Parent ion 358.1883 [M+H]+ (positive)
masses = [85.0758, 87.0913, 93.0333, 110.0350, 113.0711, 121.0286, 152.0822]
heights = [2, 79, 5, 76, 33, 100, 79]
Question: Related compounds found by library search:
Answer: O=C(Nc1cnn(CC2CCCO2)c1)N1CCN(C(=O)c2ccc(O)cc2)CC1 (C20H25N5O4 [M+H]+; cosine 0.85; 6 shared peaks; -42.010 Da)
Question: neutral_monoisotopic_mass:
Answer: 357.1801
Question: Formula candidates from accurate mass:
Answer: C13H26F3N5OS (0.0 ppm), C15H24FN5O4 (-0.6 ppm), C18H23N5O3 (+2.6 ppm), C12H25F2N5O5 (-3.8 ppm); 43 CHNOPSFCl formulas within 10 ppm
Question: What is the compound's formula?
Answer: C18H23N5O3
Question: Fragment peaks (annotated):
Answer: 152.0822 C7H10N3O+, 121.0286 C7H5O2+, 113.0711 C5H9N2O+, 110.0350 C4H4N3O+, 93.0333 C6H5O+, 87.0913 C4H11N2+
Question: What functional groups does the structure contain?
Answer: amide, phenol, urea, benzene ring, piperazine, pyrazole
Question: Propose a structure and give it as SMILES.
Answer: CC(C)n1ccc(NC(=O)N2CCN(C(=O)c3ccccc3O)CC2)n1
Question: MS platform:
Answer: Bruker timsTOF Pro 2
Question: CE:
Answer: 40 eV
Question: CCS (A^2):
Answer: 177.9
